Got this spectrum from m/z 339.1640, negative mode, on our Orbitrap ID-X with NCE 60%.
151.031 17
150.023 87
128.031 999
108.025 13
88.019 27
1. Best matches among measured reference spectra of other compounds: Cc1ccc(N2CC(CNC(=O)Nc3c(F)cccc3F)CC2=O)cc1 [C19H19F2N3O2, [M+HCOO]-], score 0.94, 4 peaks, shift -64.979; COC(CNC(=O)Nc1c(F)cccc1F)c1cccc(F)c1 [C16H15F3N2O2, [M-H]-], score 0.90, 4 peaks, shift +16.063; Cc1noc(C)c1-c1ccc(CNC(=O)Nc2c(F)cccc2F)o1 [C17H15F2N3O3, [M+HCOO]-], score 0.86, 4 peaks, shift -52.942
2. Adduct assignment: [M-H]-
3. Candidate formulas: C16H22F2N4O2 (+0.6 ppm), C11H20N10O3 (-2.1 ppm), C14H27F2N2O3P (-4.3 ppm); 22 CHNOPSFCl formulas within 5 ppm
4. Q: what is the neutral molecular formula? C16H22F2N4O2
5. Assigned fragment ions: 128.031 C6H4F2N-
6. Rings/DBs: 7
7. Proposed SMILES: N(CC1CCN(C(=O)N(C)C)CC1)C(=O)Nc1c(F)cccc1F
